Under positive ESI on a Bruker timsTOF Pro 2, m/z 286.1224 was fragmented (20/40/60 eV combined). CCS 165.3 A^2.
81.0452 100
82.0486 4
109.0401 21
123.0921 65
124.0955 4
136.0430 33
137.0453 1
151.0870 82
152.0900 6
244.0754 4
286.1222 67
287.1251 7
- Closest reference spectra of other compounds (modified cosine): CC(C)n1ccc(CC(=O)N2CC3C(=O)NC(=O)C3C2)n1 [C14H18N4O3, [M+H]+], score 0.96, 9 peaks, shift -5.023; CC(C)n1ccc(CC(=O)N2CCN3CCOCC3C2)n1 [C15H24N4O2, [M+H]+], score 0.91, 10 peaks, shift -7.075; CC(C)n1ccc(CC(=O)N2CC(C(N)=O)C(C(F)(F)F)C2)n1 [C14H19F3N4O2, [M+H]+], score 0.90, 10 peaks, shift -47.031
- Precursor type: [M+H]+
- Which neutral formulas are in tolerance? C12H19N3O3S (+1.4 ppm), C10H21FNO5P (+3.5 ppm), C9H18ClF2N5O (-5.9 ppm), C12H19F4NS (-8.1 ppm), C9H21Cl2N5O (+9.8 ppm); 29 CHNOPSFCl formulas within 10 ppm
- Assigned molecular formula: C12H19N3O3S
- Key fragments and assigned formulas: 151.0870 C8H11N2O+; 136.0430 C4H10NO2S+; 123.0921 C7H11N2+; 109.0401 C5H5N2O+; 81.0452 C4H5N2+
- Precursor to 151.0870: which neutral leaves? C4H9NO2S
- Rings/DBs: 5
- Which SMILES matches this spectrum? CC(C)n1ccc(CC(=O)N2CC(S(C)(=O)=O)C2)n1
